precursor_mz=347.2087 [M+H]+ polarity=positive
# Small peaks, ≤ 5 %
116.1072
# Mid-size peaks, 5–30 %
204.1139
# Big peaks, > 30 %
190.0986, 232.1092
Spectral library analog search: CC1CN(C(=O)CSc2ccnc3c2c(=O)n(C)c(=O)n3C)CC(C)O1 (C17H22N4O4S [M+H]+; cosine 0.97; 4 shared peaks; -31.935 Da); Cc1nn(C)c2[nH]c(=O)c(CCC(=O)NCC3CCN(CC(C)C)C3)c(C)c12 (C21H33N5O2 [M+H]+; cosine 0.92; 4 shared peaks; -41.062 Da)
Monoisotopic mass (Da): 346.2005
Formulas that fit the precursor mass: C15H27FN4O4 (-0.6 ppm), C18H26N4O3 (+2.7 ppm), C15H30ClF3N2O (+4.5 ppm); 27 CHNOPSFCl formulas within 10 ppm
Anyone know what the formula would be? C18H26N4O3
What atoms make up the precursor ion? C18H27N4O3+
Molecular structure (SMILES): C1(C)CN(C(=O)CCc2c(C)c3c(C)nn(C)c3[nH]c2=O)CC(C)O1
Instrument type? Bruker timsTOF Pro 2
Energy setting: 40 eV
CCS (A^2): 189.7
